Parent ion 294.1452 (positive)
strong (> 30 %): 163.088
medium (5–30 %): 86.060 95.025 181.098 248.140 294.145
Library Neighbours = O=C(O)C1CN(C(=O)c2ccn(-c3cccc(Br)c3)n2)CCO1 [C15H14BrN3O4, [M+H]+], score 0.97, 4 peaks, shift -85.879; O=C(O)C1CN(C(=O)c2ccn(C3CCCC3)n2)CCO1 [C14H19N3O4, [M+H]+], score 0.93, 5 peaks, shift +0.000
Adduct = [M+H]+
Neutral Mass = 293.1376
Formula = C14H19N3O4
Fragments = 248.140 C13H18N3O2+, 163.088 C9H11N2O+, 86.060 C4H8NO+
Smiles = N1(C(=O)c2ccn(C3CCCC3)n2)CCOCC1C(=O)O
Instrument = Bruker timsTOF Pro 2
Collision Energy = 20 eV
Ccs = 168.2
